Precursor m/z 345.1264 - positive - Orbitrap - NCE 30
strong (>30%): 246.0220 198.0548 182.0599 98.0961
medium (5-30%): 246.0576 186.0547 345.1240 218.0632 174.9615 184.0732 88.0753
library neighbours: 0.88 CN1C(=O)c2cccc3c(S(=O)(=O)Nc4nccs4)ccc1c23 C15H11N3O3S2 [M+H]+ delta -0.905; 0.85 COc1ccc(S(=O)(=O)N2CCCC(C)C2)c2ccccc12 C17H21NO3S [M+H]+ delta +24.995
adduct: [M+H]+
formula: C18H20N2O3S
rdbe: 10
smiles: CN1C(=O)c2cccc3c(S(=O)(=O)N4CCCCCC4)ccc1c23
